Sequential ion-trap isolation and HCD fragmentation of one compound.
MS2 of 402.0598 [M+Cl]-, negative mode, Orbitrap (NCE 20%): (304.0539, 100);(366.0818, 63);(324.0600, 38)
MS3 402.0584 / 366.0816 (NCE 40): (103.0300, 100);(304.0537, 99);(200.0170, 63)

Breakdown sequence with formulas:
C18H14ClFN5OS-, minus ClH gives C18H13FN5OS-
- Chemical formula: C18H14FN5OS
- Molecule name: Atabecestat
- SMILES: CC1(c2cc(NC(=O)c3ccc(C#N)cn3)ccc2F)C=CSC(N)=N1
